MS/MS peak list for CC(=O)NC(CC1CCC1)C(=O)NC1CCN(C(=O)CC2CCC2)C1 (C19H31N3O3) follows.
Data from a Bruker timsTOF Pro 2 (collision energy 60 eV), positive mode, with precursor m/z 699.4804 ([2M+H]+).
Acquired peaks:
<peaks>
183.1498; 100 "C10H19N2O+"
140.1077; 46 "C8H14NO+"
98.0968; 40 "C6H12N+"
87.0917; 31 "C4H11N2+"
308.2339; 28 "C17H30N3O2+"
254.1868; 23 "C13H24N3O2+"
350.2445; 10 "C19H32N3O3+"
211.1437; 5 "C11H19N2O2+"
168.1033; 3 "C9H14NO2+"
212.1727; 3
70.0654; 3 "C4H8N+"
</peaks>
Collision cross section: 267.0
